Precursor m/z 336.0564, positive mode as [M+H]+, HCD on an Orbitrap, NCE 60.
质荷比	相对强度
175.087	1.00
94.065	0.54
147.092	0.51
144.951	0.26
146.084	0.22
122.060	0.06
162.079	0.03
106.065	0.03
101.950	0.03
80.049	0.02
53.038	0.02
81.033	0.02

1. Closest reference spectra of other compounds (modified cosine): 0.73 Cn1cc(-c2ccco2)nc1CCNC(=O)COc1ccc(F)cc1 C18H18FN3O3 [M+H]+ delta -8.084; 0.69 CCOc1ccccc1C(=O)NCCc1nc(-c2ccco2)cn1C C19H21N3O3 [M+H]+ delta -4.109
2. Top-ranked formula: C15H14ClN3O2S
3. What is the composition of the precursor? C15H15ClN3O2S+
4. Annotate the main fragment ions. 175.087 C10H11N2O+, 147.092 C9H11N2+, 94.065 C6H8N+
5. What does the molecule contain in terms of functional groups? amide; furan; thiophene; imidazole; aryl chloride
6. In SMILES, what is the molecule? Cn1cc(-c2ccco2)nc1CCNC(=O)c1ccc(Cl)s1
